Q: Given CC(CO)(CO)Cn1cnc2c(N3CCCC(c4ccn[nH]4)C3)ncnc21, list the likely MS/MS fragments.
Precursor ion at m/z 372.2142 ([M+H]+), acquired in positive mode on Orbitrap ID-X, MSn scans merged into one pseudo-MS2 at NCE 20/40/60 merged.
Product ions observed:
(270.1462,27) (188.0930,38) (171.0666,27) (148.0616,56) (136.0617,60) (135.0916,100) (119.0352,45) (81.0447,35)
